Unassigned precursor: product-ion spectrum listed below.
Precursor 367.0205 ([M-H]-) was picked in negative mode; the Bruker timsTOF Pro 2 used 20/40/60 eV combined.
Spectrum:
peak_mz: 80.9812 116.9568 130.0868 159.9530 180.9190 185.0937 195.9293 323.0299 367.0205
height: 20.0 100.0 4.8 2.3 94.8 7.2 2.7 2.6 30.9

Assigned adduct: [M-H]-. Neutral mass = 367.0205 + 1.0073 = 368.0278 Da.
Within 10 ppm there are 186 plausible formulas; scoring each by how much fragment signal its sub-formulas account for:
C9H18ClFN2O6S2 -0.3 ppm, 99%
C11H15ClFN4O3PS +0.7 ppm, 100%
C12H17ClN2O5S2 +2.8 ppm, 100%
Result: C12H17ClN2O5S2 (+2.8 ppm, RDBE 5). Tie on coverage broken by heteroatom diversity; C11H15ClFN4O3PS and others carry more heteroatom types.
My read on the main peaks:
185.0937 C8H13N2O3-, loss of C4H3ClO2S2
180.9190 C4H2ClO2S2-, loss of C8H14N2O3
130.0868 C6H12NO2-, loss of C6H4ClNO3S2
116.9568 C4H2ClS-, loss of C8H14N2O5S
80.9812 C4HS-, loss of C8H15ClN2O5S
Substructure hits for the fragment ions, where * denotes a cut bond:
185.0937 *NCC(=O)NC(CCCC)C(=O)O
180.9190 *S(=O)(=O)c1ccc(Cl)s1
130.0868 *NC(CCCC)C(=O)O
116.9568 *c1ccc(Cl)s1
Record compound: (2S)-2-[2-(5-chlorothiophene-2-sulfonamido)acetamido]hexanoic acid [C12H17ClN2O5S2] CCCCC(NC(=O)CNS(=O)(=O)c1ccc(Cl)s1)C(=O)O
